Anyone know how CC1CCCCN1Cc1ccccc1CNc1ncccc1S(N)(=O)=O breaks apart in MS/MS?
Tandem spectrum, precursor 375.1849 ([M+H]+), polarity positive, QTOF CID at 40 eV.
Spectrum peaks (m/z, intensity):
mass	Abundance %
98.097	3
105.071	34
132.082	3
168.082	9
194.085	25
195.092	100
202.160	31
213.049	5
241.043	4
259.054	30
261.052	2
276.081	13
Ion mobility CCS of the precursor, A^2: 181.0
